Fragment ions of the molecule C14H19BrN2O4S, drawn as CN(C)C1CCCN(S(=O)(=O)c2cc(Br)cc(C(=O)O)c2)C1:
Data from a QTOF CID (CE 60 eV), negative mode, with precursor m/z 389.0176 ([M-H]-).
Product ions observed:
> 30 %: 78.919
5–30 %: 134.025, 68.996
